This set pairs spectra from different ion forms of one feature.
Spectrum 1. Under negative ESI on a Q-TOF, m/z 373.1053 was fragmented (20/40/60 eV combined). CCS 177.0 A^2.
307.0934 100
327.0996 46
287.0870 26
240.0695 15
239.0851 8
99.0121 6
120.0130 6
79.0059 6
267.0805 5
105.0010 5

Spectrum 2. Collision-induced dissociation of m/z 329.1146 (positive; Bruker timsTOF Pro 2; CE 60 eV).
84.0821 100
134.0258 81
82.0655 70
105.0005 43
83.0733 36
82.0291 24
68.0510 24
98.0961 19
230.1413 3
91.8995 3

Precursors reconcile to 328.1071 from 373.1053 as [M+HCOO]-; 328.1073 from 329.1146 as [M+H]+.
Q: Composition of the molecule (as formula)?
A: C12H19F3N2O3S
Q: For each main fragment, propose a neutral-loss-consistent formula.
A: from the [M+HCOO]- precursor, 327.0996 C12H18F3N2O3S-; 307.0934 C12H17F2N2O3S-; 287.0870 C12H16FN2O3S-; 240.0695 C11H14NO3S-; 120.0130 C3H6NO2S-
Q: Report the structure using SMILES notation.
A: O=C(CCC(F)(F)F)NC1CCN(S(=O)(=O)C2CC2)CC1
